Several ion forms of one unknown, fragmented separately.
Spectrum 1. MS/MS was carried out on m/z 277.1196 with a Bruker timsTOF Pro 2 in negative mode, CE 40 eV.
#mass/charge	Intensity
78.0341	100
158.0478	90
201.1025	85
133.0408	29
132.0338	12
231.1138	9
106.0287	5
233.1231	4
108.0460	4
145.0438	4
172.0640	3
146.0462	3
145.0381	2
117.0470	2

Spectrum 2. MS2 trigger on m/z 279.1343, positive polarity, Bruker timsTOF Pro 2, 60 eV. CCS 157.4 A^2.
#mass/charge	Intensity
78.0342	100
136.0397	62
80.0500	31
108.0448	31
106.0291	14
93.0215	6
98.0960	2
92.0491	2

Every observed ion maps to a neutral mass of 278.1269 from 277.1196 as [M-H]-, 278.1270 from 279.1343 as [M+H]+.
formula	C14H18N2O4
fragments	from the [M-H]- precursor, 231.1138 C13H15N2O2-; 201.1025 C12H13N2O-; 133.0408 C7H5N2O-; 132.0338 C7H4N2O-; 78.0341 C5H4N-
smiles	COc1ncccc1C(=O)NC1(C(=O)O)CCCCC1
